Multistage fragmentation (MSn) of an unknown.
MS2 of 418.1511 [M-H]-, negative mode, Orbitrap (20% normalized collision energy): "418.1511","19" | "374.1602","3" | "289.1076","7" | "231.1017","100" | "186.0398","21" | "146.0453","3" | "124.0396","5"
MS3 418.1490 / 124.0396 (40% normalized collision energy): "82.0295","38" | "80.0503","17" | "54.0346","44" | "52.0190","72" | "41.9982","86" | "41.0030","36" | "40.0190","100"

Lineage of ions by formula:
C21H24NO8-, minus C15H18O6 gives C6H6NO2-
Molecular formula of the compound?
C21H25NO8
Chemical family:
Organic acids and derivatives > Carboxylic acids and derivatives > Amino acids, peptides, and analogues
Annotated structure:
CCCCc1cc(=O)oc2c(C)c(OCC(=O)NC(CCC(=O)O)C(=O)O)ccc12
Title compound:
EiM07-16978
